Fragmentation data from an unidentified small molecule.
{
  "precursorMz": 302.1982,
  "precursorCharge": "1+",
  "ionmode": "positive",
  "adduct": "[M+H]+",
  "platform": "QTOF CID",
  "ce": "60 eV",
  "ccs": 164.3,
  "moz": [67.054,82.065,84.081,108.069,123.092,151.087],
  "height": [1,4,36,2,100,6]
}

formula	C16H23N5O
rdbe	8
smiles	Cc1nn(C)c(C)c1CC(=O)N1CCCC(n2ccnc2)C1
